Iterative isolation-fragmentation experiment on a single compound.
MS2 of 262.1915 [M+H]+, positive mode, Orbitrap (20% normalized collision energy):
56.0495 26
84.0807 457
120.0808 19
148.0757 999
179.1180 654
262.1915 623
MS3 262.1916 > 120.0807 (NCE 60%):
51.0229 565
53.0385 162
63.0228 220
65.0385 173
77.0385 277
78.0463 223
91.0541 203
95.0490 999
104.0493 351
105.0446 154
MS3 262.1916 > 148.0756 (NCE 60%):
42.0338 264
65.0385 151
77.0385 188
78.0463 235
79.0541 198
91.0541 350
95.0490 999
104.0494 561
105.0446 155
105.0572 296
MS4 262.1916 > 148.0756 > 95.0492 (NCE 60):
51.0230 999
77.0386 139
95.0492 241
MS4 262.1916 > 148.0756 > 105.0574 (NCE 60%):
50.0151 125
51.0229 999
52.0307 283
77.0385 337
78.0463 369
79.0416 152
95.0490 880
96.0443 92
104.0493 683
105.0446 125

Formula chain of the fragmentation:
C15H24N3O+ -(C7H14N2O)-> C8H10N+
C15H24N3O+ -(C6H14N2)-> C9H10NO+ -(C3H3N)-> C6H7O+
C15H24N3O+ -(C6H14N2)-> C9H10NO+ -(C2H3O)-> C7H7N+
formula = C15H23N3O
smiles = CN(C)c1cccc(C(=O)N(C)C2CCNCC2)c1
